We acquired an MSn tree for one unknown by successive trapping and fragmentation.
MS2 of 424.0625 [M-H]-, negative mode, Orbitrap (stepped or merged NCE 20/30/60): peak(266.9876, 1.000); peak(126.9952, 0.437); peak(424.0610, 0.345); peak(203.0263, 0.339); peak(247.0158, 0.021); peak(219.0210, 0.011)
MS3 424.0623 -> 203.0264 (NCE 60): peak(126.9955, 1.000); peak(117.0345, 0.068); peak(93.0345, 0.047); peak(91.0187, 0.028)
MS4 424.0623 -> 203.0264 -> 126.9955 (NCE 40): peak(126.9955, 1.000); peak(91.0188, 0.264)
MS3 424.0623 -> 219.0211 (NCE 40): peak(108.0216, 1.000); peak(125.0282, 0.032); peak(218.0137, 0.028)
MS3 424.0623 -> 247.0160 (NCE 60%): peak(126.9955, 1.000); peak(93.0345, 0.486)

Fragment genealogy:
C19H19ClNO6S- -(C7H11NO5S)-> C12H8ClO- -(C6H4)-> C6H4ClO-
- Elemental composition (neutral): C19H20ClNO6S
- Identify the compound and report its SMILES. O=C(NO)C1(CS(=O)(=O)c2ccc(Oc3ccc(Cl)cc3)cc2)CCOCC1
